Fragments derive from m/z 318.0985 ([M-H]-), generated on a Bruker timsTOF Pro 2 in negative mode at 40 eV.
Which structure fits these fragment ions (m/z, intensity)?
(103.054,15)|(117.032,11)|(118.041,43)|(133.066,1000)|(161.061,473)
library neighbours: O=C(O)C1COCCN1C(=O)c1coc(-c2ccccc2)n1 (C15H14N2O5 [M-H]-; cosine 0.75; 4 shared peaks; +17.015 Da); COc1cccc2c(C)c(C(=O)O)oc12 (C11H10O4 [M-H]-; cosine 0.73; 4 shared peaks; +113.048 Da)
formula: C16H17NO6
rdbe: 9
smiles: COc1cccc2c(C)c(C(=O)N3CCOCC3C(=O)O)oc12
